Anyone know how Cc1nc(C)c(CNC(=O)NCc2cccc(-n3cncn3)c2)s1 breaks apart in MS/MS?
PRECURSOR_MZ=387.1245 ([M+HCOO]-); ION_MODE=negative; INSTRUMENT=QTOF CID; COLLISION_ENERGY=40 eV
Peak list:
70.9966 0.100, 71.0024 0.118, 107.0604 0.196, 112.0218 0.608 (C5H6NS-), 117.0464 0.063 (C7H5N2-), 141.0491 1.000 (C6H9N2S-), 172.0525 0.512, 199.0615 0.151,
341.1186 0.045 (C16H17N6OS-)
CCS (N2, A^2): 189.5
